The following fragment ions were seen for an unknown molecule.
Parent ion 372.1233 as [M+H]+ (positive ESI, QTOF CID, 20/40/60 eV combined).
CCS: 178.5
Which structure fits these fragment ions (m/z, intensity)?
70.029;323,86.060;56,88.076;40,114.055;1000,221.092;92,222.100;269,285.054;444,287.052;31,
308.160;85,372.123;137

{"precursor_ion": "C15H22N3O6S+", "fragments": "285.054 C11H13N2O5S+, 221.092 C11H13N2O3+, 114.055 C5H8NO2+, 88.076 C4H10NO+, 86.060 C4H8NO+, 70.029 C3H4NO+", "neutral_losses": "C4H9NO (morpholine) to 285.054", "formula": "C15H21N3O6S", "rdbe": "7", "smiles": "O=C(Oc1cccc(NS(=O)(=O)N2CCOCC2)c1)N1CCOCC1"}
